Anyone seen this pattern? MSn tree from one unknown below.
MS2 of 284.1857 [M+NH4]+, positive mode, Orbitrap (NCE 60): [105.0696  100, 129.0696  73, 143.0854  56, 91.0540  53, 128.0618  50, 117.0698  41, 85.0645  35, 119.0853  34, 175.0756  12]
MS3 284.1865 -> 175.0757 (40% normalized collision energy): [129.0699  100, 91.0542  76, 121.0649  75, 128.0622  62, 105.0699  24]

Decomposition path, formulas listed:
C15H26NO4+ -(C4H15NO2)-> C11H11O2+
{"formula": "C15H22O4", "np_class": "Terpenoids > Sesquiterpenoids", "smiles": "C=C1C(=O)OC2CC(C)=C(C(C)CCCO)C(O)C12", "name": "britannilactone", "reported_from": "Pentanema britannicum, Inula japonica"}
